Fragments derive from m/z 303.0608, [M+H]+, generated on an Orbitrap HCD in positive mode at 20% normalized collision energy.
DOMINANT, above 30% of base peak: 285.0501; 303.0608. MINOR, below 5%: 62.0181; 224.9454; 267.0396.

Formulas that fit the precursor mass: C14H10N2O6 (-1.2 ppm), C16H15O2PS (+1.6 ppm), C15H8F6 (+1.7 ppm), C9H19ClN2O3S2 (+3.2 ppm), C8H19N2O4PS2 (+3.8 ppm); 30 CHNOPSFCl formulas within 5 ppm. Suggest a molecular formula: C14H10N2O6. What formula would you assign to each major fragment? 285.0501 C14H9N2O5+, 267.0396 C14H7N2O4+. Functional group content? carboxylic acid, phenol, benzene ring. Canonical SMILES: c1(C(=O)O)cc(N=Nc2ccc(O)c(C(=O)O)c2)ccc1O. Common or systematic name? Olsalazine.
